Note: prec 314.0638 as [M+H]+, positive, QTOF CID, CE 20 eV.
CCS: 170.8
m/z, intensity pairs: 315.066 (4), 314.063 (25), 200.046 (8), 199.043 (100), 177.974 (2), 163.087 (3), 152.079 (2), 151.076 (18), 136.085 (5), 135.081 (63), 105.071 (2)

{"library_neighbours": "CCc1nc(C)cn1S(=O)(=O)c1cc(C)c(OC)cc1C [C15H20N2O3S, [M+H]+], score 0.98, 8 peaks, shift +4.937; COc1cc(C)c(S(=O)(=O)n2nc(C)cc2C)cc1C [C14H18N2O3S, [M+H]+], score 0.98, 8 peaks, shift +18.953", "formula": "C12H15N3O3S2", "smiles": "COc1cc(C)c(S(=O)(=O)Nc2nnc(C)s2)cc1C"}
